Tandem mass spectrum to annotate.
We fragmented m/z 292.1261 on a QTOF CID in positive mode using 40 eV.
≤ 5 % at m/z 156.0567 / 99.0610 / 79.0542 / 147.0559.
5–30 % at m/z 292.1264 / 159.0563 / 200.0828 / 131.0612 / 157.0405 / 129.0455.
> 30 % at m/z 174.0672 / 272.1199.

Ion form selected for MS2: [M+H]+. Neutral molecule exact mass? 291.1183. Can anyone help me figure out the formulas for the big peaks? 272.1199 C15H15FN3O+; 200.0828 C11H10N3O+; 174.0672 C9H8N3O+; 159.0563 C9H7N2O+; 157.0405 C9H5N2O+. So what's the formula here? C15H15F2N3O. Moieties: amide; pyridine. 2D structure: O=C(NC1CCC(F)(F)CC1)c1ccnc2ccncc12.
